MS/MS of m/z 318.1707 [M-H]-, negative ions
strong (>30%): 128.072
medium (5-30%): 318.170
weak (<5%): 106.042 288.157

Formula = C18H25NO4
Fragments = 128.072 C6H10NO2-, 106.042 C7H6O-
Smiles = CC(C)COc1ccc(CC(=O)N2CCC(C)(C(=O)O)C2)cc1
Instrument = Bruker timsTOF Pro 2
Collision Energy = stepped 20/40/60 eV
Ccs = 192.3
